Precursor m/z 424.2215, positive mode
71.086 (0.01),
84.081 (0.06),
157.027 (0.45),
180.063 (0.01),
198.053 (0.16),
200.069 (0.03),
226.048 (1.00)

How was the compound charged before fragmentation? [M+H]+
Neutral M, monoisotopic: 423.2134
Neutral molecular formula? C22H28F3N3O2
Assign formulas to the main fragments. 226.048 C11H7F3NO+, 198.053 C10H7F3N+, 84.081 C5H10N+
Identify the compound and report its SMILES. c1(C(=O)NC2CCN(C(=O)C(CC)CC)CC2)cc2cc(C(F)(F)F)ccc2n1C
MS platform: Bruker timsTOF Pro 2
Energy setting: 60 eV
CCS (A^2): 210.8
